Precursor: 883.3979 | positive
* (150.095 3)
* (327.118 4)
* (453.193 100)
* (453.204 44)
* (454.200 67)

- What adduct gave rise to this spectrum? [2M+Na]+
- Monoisotopic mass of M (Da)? 430.2057
- Give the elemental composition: C27H27FN2O2
- Structural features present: amide; lactam; benzene ring; aryl fluoride
- What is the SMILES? O=C(NCCc1ccc(F)cc1)C1CCC(=O)N(Cc2ccccc2)C1c1ccccc1
- Instrument: Bruker timsTOF Pro 2
- Energy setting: 60 eV
- Collision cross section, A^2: 293.1
